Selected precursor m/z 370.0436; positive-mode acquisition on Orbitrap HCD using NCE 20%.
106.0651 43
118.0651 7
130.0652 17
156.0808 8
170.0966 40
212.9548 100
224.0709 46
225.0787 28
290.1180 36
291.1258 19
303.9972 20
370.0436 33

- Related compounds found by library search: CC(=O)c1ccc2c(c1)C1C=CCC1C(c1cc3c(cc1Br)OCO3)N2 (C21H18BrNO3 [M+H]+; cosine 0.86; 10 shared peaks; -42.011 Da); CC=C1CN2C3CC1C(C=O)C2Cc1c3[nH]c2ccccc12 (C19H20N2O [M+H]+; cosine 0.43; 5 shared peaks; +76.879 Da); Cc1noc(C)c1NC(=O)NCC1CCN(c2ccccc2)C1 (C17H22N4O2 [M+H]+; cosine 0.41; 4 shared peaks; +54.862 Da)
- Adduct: [M+H]+
- Molecular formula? C19H16BrNO2
- Class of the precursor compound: Quinolines and derivatives / Hydroquinolines
- Connectivity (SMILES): Brc1cc2c(cc1C1Nc3ccccc3C3C=CCC31)OCO2
